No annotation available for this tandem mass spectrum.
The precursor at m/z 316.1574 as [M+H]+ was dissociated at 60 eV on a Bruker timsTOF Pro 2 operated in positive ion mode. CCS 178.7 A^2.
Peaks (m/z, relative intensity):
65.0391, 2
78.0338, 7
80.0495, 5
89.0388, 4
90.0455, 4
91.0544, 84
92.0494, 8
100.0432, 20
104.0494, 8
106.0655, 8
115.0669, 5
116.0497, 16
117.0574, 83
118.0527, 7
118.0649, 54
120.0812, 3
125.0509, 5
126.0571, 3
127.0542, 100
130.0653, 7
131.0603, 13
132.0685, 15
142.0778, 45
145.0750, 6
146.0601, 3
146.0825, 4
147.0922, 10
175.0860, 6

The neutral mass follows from [M+H]+ as 316.1574 - 1.0073 = 315.1501 Da.
Against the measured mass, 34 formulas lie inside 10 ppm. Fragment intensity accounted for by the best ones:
C18H22ClN3 -0.3 ppm, 94%
C16H18FN5O +1.9 ppm, 99%
C16H21N5S -5.2 ppm, 94%
C19H17N5 +5.5 ppm, 94%
C18H21NO4 +9.7 ppm, 83%
Unlike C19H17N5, C16H18FN5O can explain m/z 125.0509, namely as C6H6FN2+.
Best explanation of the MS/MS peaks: C16H18FN5O (+1.9 ppm, RDBE 10).
Subformula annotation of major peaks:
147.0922 C9H11N2+, loss of C7H8FN3O
142.0778 C6H9FN3+, loss of C10H10N2O
131.0603 C8H7N2+, loss of C8H12FN3O
118.0649 C8H8N+, loss of C8H11FN4O
116.0497 C8H6N+, loss of C8H13FN4O
106.0655 C7H8N+, loss of C9H11FN4O
104.0494 C7H6N+, loss of C9H13FN4O
Formula C16H18FN5O - structure N(c1ncnc(CC)c1F)C1CC(=O)N(C)C1c1cccnc1.
